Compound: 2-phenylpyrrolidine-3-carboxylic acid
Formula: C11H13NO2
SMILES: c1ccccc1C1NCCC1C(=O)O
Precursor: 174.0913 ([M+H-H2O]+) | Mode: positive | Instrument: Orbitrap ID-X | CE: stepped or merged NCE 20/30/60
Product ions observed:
41.0385 15%
69.0333 45%
91.0540 44%
106.0650 23%
128.0618 38%
129.0698 54%
131.0855 61%
145.0646 6%
146.0964 9%
156.0807 22%
157.0647 6%
174.0915 100%
